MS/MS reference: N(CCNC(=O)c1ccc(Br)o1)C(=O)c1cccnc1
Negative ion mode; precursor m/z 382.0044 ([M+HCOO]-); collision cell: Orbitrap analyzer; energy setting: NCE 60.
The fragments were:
41.9980 (73, CNO-), 44.9976 (16), 65.0026 (3, C4HO-), 78.9182 (100), 121.0400 (2)
